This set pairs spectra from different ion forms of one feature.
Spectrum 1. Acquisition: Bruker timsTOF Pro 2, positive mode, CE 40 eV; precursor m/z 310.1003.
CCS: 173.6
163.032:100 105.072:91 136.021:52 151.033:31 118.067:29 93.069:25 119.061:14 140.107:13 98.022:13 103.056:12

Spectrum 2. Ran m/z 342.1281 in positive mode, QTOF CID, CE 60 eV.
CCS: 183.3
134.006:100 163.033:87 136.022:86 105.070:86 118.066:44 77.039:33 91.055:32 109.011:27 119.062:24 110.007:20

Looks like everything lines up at 341.1192 from 310.1003 as [M+H-CH3OH]+; 341.1208 from 342.1281 as [M+H]+ neutral.
Which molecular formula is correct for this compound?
C18H19N3O2S
Which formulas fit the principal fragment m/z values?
from the [M+H-CH3OH]+ precursor, 163.032 C8H7N2S+; 151.033 C7H7N2S+; 118.067 C8H8N+; 93.069 C7H9+
Which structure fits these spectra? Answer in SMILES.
c1sccc1-c1ccn(CC(=O)NCc2ccccc2COC)n1
